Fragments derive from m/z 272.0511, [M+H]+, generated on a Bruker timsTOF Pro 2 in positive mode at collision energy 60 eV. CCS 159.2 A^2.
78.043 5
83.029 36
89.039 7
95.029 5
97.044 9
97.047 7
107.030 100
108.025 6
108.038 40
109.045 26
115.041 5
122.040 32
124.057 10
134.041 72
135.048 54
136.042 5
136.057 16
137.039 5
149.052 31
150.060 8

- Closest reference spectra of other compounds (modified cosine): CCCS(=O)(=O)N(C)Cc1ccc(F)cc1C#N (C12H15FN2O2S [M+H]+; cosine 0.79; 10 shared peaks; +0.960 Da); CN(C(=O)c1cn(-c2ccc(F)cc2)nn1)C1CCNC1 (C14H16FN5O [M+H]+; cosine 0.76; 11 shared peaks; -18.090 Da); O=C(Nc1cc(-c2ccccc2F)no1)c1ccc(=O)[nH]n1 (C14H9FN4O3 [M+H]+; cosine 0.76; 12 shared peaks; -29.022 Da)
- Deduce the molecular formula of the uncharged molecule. C10H10FN3O3S
- Assign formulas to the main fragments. 149.052 C8H6FN2+; 108.038 C7H5F+; 107.030 C7H4F+
- Indicative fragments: 109.045 = fluorobenzyl
- Output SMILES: Cc1ccc(F)cc1-c1nnc(NS(C)(=O)=O)o1
